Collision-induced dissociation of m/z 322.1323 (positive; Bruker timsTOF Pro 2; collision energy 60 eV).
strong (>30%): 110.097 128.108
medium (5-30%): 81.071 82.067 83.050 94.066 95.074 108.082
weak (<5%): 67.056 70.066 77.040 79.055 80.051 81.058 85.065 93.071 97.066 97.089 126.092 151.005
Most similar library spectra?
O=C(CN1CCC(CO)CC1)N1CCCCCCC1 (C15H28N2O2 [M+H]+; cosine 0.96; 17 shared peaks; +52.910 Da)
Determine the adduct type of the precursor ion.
[M+H]+
Provide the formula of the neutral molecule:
C16H20ClN3O2
Note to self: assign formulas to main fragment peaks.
128.108 C7H14NO+; 110.097 C7H12N+; 95.074 C6H9N+; 94.066 C6H8N+; 83.050 C5H7O+
Anything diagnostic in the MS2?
77.040 = phenyl
Any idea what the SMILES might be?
C1CC(CO)CCN1CCC(=O)Nc1ccc(C#N)c(Cl)c1
Name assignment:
N-(3-chloro-4-cyanophenyl)-3-[4-(hydroxymethyl)piperidin-1-yl]propanamide
